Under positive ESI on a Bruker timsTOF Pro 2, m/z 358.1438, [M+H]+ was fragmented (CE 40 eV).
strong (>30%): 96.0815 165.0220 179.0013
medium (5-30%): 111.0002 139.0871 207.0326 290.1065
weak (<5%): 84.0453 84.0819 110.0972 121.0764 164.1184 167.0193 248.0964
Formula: C18H20ClN5O
Smiles: C1CN(CCc2nc(-c3cccc(Cl)c3)no2)CCC1n1ccnc1
